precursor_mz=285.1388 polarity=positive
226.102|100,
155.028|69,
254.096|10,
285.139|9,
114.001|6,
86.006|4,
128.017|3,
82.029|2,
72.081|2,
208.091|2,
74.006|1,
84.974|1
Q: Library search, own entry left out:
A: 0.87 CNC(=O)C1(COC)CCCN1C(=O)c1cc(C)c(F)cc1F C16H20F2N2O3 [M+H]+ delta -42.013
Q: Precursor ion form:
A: [M+H]+
Q: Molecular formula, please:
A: C12H20N4O2S
Q: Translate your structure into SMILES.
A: CNC(=O)C(NC(=O)c1c(C)nsc1NC)C(C)C
Q: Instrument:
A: Bruker timsTOF Pro 2
Q: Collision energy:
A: 20/40/60 eV combined
Q: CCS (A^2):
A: 166.9
